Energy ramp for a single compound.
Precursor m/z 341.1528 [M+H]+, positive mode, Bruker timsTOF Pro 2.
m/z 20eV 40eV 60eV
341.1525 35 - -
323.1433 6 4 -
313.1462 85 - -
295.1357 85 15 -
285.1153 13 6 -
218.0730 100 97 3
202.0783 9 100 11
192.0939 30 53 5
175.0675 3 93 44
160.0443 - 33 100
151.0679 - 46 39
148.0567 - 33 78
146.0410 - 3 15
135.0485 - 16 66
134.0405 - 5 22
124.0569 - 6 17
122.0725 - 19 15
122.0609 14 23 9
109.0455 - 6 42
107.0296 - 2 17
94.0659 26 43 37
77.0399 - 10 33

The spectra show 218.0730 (C11H9FN3O+) as the strongest signal at low energy, with 160.0443 (C9H5FN2+) taking its place at high energy.
Question: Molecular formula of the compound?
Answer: C17H17FN6O
Question: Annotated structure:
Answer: c1(F)ccc(-n2ccc(NC(=O)C3CCc4[nH]nnc4C3)n2)c(C)c1
Question: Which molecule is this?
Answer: N-[1-(4-fluoro-2-methylphenyl)-1H-pyrazol-3-yl]-4,5,6,7-tetrahydro-1H-1,2,3-benzotriazole-5-carboxamide
